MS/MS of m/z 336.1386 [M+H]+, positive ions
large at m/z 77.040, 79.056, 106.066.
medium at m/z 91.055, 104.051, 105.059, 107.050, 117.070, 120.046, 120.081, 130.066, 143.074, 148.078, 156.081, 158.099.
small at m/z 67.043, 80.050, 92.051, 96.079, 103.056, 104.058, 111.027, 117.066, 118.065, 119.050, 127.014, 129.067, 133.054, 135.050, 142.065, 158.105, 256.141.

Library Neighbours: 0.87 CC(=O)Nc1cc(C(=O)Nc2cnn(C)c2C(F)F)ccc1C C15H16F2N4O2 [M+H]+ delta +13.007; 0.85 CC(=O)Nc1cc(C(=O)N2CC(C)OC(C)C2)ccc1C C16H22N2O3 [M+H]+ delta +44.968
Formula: C16H21N3O3S
Precursor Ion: C16H22N3O3S+
Fragments: 130.066 C9H8N+; 106.066 C7H8N+; 104.051 C7H6N+; 79.056 C6H7+; 77.040 C6H5+
Smiles: CC(=O)Nc1cc(S(=O)(=O)N(CCC#N)CC2CC2)ccc1C
Instrument: Bruker timsTOF Pro 2
Collision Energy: 60 eV
Ccs: 181.8
